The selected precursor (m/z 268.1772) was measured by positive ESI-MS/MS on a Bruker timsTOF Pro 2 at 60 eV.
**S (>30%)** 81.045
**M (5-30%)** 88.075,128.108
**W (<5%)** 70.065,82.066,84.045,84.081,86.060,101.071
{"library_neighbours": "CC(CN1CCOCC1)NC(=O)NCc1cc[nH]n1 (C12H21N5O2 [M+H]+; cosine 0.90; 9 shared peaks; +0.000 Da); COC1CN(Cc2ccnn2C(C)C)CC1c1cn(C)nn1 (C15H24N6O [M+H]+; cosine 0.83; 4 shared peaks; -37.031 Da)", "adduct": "[M+H]+", "neutral_mass": "267.1695", "formula": "C12H21N5O2", "fragments": "128.108 C7H14NO+, 88.075 C4H10NO+, 81.045 C4H5N2+", "groups": "tertiary amine; urea; morpholine; pyrazole", "smiles": "CC(CNC(=O)NCc1cc[nH]n1)N1CCOCC1"}
